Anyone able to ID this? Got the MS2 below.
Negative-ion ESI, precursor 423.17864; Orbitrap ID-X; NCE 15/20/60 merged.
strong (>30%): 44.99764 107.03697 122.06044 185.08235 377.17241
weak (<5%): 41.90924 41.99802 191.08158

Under [M+HCOO]-, neutral M equals 423.17864 - 44.9982 = 378.1804 Da.
Searched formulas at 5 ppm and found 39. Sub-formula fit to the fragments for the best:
C20H22N6O2 0.0 ppm, 99%
C12H23F5N6O2 +0.5 ppm, 99%
C12H26N8O4S +1.8 ppm, 99%
C15H23ClN10 +2.3 ppm, 99%
C20H22N6O2 and C15H23ClN10 explain the fragments about equally well. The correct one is C20H22N6O2 (0.0 ppm, RDBE 13).
Observed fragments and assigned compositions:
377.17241 C20H21N6O2-, loss of formic acid from the adduct (CH2O2)
41.99802 CNO-, loss of C20H23N5O3; cyanate
Compound: C1(c2cc(-c3cnccn3)nn2CCNC(=O)Nc2ccccc2OC)CC1; Formula: C20H22N6O2
